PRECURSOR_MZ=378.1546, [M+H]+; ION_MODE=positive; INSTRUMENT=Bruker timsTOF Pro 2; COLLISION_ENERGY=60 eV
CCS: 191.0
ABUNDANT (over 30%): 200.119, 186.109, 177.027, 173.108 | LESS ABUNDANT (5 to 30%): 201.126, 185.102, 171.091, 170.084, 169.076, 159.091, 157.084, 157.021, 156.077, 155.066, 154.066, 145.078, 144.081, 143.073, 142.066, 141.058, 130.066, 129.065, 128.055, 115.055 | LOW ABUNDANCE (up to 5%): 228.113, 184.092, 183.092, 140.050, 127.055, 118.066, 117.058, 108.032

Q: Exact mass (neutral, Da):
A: 377.1463
Q: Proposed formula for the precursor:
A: C18H19F3N5O+
Q: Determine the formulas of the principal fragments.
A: 200.119 C12H14N3+; 177.027 C6H4F3N2O+; 173.108 C11H13N2+; 169.076 C11H9N2+; 142.066 C10H8N+
Q: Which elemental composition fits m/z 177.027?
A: C6H4F3N2O+
Q: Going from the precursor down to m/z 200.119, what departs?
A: C6H5F3N2O
Q: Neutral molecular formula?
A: C18H18F3N5O
Q: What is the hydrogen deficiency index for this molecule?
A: 11
Q: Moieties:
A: amide, aniline nitrogen, benzene ring, pyridine, pyrazole, trifluoromethyl
Q: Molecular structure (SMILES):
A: CN(C)c1cc(CNC(=O)c2cnn(CC(F)(F)F)c2)c2ccccc2n1
